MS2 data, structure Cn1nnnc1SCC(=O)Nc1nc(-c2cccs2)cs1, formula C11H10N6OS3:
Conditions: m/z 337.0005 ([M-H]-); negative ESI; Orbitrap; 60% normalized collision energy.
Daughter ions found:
MAJOR (>30%)	55.0296,179.9811
MODERATE (5-30%)	40.0062,42.0093,57.9751 [CNS-],70.9828,115.0077 [C2H3N4S-]
